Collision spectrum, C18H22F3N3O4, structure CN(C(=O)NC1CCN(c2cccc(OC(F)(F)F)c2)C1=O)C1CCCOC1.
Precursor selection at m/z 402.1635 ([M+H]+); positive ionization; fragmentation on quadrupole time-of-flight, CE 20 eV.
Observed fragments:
low abundance, below 5%: 85.065 [C5H9O+] 114.092 [C6H12NO+]. less abundant, 5-30%: 287.064 [C12H10F3N2O3+]. abundant, above 30% of base peak: 116.107 [C6H14NO+] 142.087 [C7H12NO2+] 402.164 [C18H23F3N3O4+].
